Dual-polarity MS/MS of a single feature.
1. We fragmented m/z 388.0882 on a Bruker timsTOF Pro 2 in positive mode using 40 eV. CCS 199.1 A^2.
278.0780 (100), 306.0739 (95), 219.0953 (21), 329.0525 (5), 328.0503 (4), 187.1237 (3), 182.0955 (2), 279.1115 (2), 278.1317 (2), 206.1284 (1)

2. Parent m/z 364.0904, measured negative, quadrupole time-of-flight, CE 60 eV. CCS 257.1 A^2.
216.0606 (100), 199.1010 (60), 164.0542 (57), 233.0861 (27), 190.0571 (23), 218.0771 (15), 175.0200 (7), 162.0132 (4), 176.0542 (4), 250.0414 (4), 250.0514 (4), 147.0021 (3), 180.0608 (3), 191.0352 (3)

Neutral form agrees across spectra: 365.0990 from 388.0882 as [M+Na]+; 365.0977 from 364.0904 as [M-H]-.
Neutral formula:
C15H19N5O2S2
Give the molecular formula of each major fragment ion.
from the [M-H]- precursor, 218.0771 C11H12N3S-; 216.0606 C11H10N3S-; 190.0571 C10H10N2S-; 162.0132 C7H4N3S-; 147.0021 C7H3N2S-
Canonical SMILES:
CC(Sc1nc(N)c2c3c(sc2n1)CCCCC3)C(=O)NC(N)=O
